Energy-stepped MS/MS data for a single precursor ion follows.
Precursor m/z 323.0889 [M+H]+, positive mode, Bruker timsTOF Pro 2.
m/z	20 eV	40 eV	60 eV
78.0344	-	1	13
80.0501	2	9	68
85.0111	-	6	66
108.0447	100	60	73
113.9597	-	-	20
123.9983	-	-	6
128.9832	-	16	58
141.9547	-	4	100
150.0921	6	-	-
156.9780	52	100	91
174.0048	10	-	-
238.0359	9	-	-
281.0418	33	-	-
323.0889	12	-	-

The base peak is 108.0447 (C6H6NO+) when the collision energy is low and 141.9547 (C5H2OS2+) when it is high.
- From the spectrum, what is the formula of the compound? C15H18N2O2S2
- Any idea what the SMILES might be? CCCOc1ncccc1CNC(=O)c1sccc1SC
